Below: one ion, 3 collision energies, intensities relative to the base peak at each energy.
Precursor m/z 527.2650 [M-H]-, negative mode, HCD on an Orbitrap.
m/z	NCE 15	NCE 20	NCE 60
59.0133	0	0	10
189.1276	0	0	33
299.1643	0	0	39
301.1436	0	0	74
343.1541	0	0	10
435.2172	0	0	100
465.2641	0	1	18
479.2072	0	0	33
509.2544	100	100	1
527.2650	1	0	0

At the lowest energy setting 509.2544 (C30H37O7-) is the base peak; at the highest, 435.2172 (C27H31O5-) is.
1. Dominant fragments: 509.2544 C30H37O7-; 479.2072 C28H31O7-; 465.2641 C29H37O5-; 435.2172 C27H31O5-; 343.1541 C20H23O5-; 301.1436 C18H21O4-; 299.1643 C19H23O3-; 189.1276 C13H17O-
2. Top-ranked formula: C30H40O8
3. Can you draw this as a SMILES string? CC(CC(=O)CC(C)C1CC(=O)C2(C)C3=C(C(=O)C(O)C12C)C1(C)CCC(=O)C(C)(C)C1CC3=O)C(=O)O
4. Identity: Deacetyl ganoderic acid F
